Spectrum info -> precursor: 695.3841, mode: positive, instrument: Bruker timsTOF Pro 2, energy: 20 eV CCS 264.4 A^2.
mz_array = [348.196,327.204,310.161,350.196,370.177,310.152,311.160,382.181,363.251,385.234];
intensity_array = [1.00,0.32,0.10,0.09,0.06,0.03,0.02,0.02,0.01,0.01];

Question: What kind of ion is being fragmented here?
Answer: [2M+H]+
Question: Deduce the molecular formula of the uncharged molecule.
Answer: C15H29N3O4S
